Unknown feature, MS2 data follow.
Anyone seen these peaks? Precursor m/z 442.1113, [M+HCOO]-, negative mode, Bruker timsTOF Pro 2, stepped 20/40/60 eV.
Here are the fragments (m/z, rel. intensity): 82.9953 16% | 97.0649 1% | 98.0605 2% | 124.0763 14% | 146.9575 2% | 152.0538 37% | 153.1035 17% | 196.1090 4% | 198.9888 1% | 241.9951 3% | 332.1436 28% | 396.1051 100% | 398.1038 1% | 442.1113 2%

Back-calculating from [M+HCOO]-, 442.1113 - 44.9982 yields a neutral mass of 397.1131 Da.
Considering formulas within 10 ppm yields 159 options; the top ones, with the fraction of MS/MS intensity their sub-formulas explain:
C17H23N3O4S2 +0.2 ppm, 99%
C15H17F2N7O2S -0.4 ppm, 100%
C14H24FN3O5S2 -2.6 ppm, 100%
Fragment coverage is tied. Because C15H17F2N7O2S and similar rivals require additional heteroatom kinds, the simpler C17H23N3O4S2 is chosen (+0.2 ppm; RDBE 8).
So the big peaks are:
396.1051 C17H22N3O4S2-, loss of formic acid from the adduct (CH2O2)
332.1436 C17H22N3O2S-, loss of CH2O4S
153.1035 C8H13N2O-, loss of C10H11NO5S2
152.0538 C8H10NS-, loss of C10H14N2O6S
82.9953 C4H3S-, loss of C14H21N3O6S
Candidate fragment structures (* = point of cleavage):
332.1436 *c1sccc1C(CC(*)C)NC(=O)N1CC(NC(=O)C2CCC2)C1
153.1035 *N1CC(NC(=O)C2CCC2)C1
82.9953 *c1ccsc1*
Final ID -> CC1CC(NC(=O)N2CC(NC(=O)C3CCC3)C2)c2ccsc2S1(=O)=O | C17H23N3O4S2
